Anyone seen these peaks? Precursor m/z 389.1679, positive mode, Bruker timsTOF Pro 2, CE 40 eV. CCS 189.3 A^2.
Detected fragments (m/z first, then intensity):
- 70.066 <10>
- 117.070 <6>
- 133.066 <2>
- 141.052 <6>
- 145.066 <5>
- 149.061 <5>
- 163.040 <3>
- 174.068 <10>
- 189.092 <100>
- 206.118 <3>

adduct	[M+H]+
neutral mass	388.1598
precursor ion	C21H23F2N2O3+
fragments	141.052 C8H7F2+, 70.066 C4H8N+
formula	C21H22F2N2O3
rdbe	11
groups	urea, benzene ring, pyrrolidine
name	N-{[4-(difluoromethyl)phenyl]methyl}-2-(2,3-dihydro-1,4-benzodioxin-5-yl)pyrrolidine-1-carboxamide
smiles	O=C(NCc1ccc(C(F)F)cc1)N1CCCC1c1cccc2c1OCCO2
